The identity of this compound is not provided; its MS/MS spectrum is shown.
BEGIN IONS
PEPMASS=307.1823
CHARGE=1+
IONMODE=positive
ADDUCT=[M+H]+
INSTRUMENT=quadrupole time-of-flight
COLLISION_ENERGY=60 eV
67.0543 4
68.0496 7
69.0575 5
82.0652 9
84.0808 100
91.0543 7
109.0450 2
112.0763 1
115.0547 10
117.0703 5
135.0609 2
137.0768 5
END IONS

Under [M+H]+, neutral M equals 307.1823 - 1.0073 = 306.1750 Da.
Entry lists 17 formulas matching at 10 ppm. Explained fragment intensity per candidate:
C17H23FN2O2 +2.2 ppm, 100%
C17H26N2OS -5.1 ppm, 95%
C20H22N2O +5.9 ppm, 95%
C12H21F3N6 -9.7 ppm, 89%
m/z 137.0768 fits C17H23FN2O2 (as C9H10F+) and rules out C20H22N2O.
Formula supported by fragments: C17H23FN2O2, +2.2 ppm, RDBE 7.
Interpreting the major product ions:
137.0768 C9H10F+, loss of C8H14N2O2
115.0547 C9H7+, loss of C8H17FN2O2
91.0543 C7H7+, loss of C10H17FN2O2; benzyl/tropylium
84.0808 C5H10N+, loss of C12H14FNO2
82.0652 C5H8N+, loss of C12H16FNO2
69.0575 C4H7N+, loss of C13H17FNO2
68.0496 C4H6N+, loss of C13H18FNO2
This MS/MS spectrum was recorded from CC(=O)N1CCC(C)(C(=O)NCCc2ccc(F)cc2C)C1, which has the formula C17H23FN2O2.
